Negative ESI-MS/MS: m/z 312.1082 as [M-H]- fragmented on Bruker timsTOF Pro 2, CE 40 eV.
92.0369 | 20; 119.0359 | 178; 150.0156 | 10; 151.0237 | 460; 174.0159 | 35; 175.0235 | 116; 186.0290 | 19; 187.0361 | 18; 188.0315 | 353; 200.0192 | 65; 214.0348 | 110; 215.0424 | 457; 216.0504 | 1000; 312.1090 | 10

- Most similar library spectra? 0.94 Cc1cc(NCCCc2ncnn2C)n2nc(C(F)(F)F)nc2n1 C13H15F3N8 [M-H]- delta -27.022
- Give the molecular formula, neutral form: C13H14F3N5O
- Calculated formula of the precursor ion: C13H13F3N5O-
- MS2 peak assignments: 216.0504 C7H5F3N5-; 214.0348 C7H3F3N5-; 200.0192 C6HF3N5-
- SMILES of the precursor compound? Cc1cc(NC2C=CC(CO)C2)n2nc(C(F)(F)F)nc2n1
